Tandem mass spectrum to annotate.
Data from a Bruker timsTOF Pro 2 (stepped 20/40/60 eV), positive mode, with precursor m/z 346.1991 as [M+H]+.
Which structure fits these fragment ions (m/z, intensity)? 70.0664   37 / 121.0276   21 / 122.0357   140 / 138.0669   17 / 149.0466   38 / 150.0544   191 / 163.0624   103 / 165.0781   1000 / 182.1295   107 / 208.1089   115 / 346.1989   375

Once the [M+H]+ adduct is accounted for, M = 346.1991 - 1.0073 = 345.1918 Da.
Elemental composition C16H23N7O2 (+1.5 ppm, RDBE 9), picked from 33 formulas within 10 ppm.
Peak-by-peak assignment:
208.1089 C10H14N3O2+, loss of C6H10N4
182.1295 C9H16N3O+, loss of C7H8N4O
165.0781 C7H9N4O+, loss of C9H15N3O
163.0624 C7H7N4O+, loss of C9H17N3O
149.0466 C6H5N4O+, loss of C10H19N3O
122.0357 C5H4N3O+, loss of C11H20N4O
70.0664 C4H8N+, loss of C12H16N6O2; pyrrolinium (proline/pyrrolidine immonium)
The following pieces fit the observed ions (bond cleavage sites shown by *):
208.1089 *C(=O)N1CCCC1c1noc(C(C)C)n1
182.1295 *N1CCCC1c1noc(C(C)C)n1
165.0781 *C(=O)Nc1cnc(N(C)C)nc1
163.0624 *C(=O)Nc1cnc(N(C)C)nc1
Final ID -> CC(C)c1nc(C2CCCN2C(=O)Nc2cnc(N(C)C)nc2)no1 | C16H23N7O2
